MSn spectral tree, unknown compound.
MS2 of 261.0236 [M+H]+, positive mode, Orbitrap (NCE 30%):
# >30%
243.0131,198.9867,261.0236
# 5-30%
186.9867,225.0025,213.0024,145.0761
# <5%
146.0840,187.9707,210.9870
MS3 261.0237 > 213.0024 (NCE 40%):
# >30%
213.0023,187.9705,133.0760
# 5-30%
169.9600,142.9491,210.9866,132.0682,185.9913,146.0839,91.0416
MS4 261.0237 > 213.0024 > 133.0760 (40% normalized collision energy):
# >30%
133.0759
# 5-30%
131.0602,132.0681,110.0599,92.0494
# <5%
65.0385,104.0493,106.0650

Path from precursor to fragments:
C9H14BrN2O2+ -(CH4O2)-> C8H10BrN2+ -(BrH)-> C8H9N2+
Which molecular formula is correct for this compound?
C9H13BrN2O2
Which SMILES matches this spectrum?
Cc1nc(NC(CO)CO)ccc1Br
